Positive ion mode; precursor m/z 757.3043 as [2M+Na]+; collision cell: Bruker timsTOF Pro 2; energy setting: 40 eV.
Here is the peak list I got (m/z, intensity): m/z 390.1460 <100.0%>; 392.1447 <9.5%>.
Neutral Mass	367.1566
Formula	C17H25N3O4S
